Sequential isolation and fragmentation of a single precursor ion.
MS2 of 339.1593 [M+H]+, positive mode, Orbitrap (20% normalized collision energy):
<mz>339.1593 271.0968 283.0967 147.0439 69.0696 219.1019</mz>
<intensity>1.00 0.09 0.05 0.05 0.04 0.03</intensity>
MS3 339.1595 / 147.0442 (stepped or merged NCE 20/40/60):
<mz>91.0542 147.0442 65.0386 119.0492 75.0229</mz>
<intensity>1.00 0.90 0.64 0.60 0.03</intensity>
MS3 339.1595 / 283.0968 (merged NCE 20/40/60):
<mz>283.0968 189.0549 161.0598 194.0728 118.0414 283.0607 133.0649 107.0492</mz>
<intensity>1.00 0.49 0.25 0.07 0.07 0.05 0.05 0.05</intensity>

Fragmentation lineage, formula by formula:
C21H23O4+, minus C12H16O2 gives C9H7O2+
C21H23O4+, minus C4H8 gives C17H15O4+
1. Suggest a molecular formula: C21H22O4
2. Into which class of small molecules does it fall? Flavonoids / Flavans
3. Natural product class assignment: Shikimates and Phenylpropanoids / Flavonoids / Flavanones
4. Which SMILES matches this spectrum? COc1cc2c(cc1CC=C(C)C)C(=O)CC(c1ccc(O)cc1)O2
5. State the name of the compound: Bavachinin
